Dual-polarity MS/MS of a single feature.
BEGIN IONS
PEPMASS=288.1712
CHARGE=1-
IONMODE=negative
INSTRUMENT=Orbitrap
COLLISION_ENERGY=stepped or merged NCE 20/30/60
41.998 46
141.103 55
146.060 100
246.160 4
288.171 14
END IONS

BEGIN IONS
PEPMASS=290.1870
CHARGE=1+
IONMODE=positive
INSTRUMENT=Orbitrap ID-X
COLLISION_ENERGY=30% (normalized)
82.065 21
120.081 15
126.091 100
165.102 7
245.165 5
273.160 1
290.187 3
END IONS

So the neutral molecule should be 289.1785 from 288.1712 as [M-H]-; 289.1797 from 290.1870 as [M+H]+.
FORMULA: C16H23N3O2
FRAGMENTS: from the [M-H]- precursor, 246.160 C14H20N3O-, 146.060 C9H8NO-, 141.103 C7H13N2O-, 41.998 CNO-
SMILES: NC(=O)C(Cc1ccccc1)NC(=O)CCC1CCNC1
